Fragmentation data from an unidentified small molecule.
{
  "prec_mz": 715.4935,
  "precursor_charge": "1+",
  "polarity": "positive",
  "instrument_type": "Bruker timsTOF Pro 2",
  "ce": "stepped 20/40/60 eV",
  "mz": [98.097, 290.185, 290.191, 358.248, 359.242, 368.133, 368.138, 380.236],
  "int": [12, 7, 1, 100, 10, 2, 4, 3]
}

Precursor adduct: [2M+H]+
Monoisotopic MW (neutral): 357.2416
What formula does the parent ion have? C42H63N6O4+
Which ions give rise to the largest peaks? 358.248 C21H32N3O2+, 290.185 C16H24N3O2+, 98.097 C6H12N+
Interpret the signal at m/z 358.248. C21H32N3O2+
What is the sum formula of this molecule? C21H31N3O2
What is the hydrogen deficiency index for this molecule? 8
Detected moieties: amide; tertiary amine; aniline nitrogen; benzene ring; piperidine
SMILES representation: C1CCCN(CC(=O)Nc2cc(NC3COC4(CCC4)C3)ccc2C)C1
